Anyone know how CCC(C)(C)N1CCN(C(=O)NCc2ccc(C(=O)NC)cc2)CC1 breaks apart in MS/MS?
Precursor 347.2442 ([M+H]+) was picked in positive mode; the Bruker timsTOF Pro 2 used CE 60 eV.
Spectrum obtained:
s (> 30 %): 87.0921 [C4H11N2+]
m (5–30 %): 81.0468 82.0658 [C5H8N+] 92.0504 [C6H6N+] 93.0572 [C6H7N+] 128.1067
w (≤ 5 %): 79.0027 92.0580 183.0875
CCS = 271.8
